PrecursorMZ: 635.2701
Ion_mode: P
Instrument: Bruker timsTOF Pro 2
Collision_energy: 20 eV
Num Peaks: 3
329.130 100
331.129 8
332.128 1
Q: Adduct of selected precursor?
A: [2M+Na]+
Q: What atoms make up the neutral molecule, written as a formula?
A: C16H22N2O2S
Q: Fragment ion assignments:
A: 329.130 C16H22N2NaO2S+
